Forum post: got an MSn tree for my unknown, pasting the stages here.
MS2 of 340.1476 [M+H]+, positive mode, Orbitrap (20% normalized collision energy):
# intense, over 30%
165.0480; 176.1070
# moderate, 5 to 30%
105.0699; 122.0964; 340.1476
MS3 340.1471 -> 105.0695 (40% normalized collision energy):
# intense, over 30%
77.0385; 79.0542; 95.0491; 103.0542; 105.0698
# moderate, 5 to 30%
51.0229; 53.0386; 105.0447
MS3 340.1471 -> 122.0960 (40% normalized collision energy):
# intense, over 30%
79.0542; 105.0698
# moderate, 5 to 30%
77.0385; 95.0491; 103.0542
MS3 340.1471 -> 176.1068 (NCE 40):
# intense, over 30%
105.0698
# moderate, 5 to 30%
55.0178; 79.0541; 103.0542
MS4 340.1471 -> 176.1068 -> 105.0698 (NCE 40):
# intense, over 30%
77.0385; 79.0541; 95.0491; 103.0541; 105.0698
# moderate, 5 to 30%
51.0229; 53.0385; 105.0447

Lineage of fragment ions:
C19H22N3OS+ -(C11H13N3OS)-> C8H9+
C19H22N3OS+ -(C11H10N2OS)-> C8H12N+
C19H22N3OS+ -(C8H8N2S)-> C11H14NO+ -(C3H5NO)-> C8H9+
1. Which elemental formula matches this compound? C19H21N3OS
2. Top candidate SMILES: Cc1cc(C)c(C#N)c(SCCC(=O)NCCc2ccccc2)n1
